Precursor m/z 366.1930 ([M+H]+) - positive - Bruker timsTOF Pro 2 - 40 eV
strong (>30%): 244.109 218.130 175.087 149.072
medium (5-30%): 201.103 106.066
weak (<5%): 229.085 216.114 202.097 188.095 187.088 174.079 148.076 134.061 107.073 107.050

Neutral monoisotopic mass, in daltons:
365.1852
Fragment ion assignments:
244.109 C13H14N3O2+; 218.130 C12H16N3O+; 175.087 C10H11N2O+; 149.072 C8H9N2O+; 106.066 C7H8N+
Assign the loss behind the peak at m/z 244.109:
C7H10N2
Which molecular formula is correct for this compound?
C20H23N5O2
What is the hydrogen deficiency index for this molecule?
12
Assigned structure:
Cc1cncc(CNC(=O)N2CCN(c3nc4cc(C)ccc4o3)CC2)c1
